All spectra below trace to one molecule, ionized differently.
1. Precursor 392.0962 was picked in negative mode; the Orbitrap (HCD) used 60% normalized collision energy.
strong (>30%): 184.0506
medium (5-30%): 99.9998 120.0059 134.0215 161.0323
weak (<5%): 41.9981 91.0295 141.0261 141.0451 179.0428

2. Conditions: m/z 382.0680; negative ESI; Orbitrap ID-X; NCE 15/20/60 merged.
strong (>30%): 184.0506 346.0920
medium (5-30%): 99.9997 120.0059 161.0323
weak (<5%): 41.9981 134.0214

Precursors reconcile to 347.0980 from 392.0962 as [M+HCOO]-, 347.0986 from 382.0680 as [M+Cl]-.
formula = C16H12F3N5O
fragments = from the [M+Cl]- precursor, 184.0506 C10H6N3O-, 161.0323 C6H4F3N2-
smiles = Cc1nc(C(=O)Nc2cccc(-c3ccn[nH]3)c2)cc(C(F)(F)F)n1
